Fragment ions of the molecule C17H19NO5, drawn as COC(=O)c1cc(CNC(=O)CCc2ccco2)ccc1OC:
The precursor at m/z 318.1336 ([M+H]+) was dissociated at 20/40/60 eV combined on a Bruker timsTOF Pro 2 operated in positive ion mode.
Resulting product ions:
77.0387 0.131 C6H5+
91.0543 0.098 C7H7+
105.0341 0.142 C7H5O+
132.0454 0.077 C8H6NO+
133.0289 0.296 C8H5O2+
149.0609 0.084 C9H9O2+
164.0701 0.085 C9H10NO2+
179.0711 1.000 C10H11O3+
286.1078 0.537 C16H16NO4+
